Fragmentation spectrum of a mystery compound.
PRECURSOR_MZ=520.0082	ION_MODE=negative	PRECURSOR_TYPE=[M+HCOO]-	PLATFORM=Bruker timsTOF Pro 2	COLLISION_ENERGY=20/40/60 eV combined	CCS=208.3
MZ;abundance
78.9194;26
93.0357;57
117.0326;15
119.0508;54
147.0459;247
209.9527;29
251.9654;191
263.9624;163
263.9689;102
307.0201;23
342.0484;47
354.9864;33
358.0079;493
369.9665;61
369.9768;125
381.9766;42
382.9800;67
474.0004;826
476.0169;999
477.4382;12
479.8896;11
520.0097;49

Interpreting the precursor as [M+HCOO]- gives M = 520.0082 - 44.9982, i.e. 475.0100 Da.
The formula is C21H18BrNO5S (+2.3 ppm, RDBE 13).
Given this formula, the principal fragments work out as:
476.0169 C21H19BrNO5S-, loss of CO2
474.0004 C21H17BrNO5S-, loss of formic acid from the adduct (CH2O2)
358.0079 C17H13BrNO3-, loss of C5H6O4S
342.0484 C18H17BrNO-, loss of C4H2O6S
147.0459 C9H7O2-, loss of C13H12BrNO5S
119.0508 C8H7O-, loss of C14H12BrNO6S
Observed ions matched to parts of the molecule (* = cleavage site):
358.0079 *N(Cc1cccc(Br)c1)C(=O)c1cc2ccccc2oc1=O
147.0459 *c1cc2ccccc2oc1=O
The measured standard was N-[(3-bromophenyl)methyl]-N-(1,1-dioxo-1lambda6-thiolan-3-yl)-2-oxo-2H-chromene-3-carboxamide (C21H18BrNO5S), SMILES O=C(c1cc2ccccc2oc1=O)N(Cc1cccc(Br)c1)C1CCS(=O)(=O)C1.
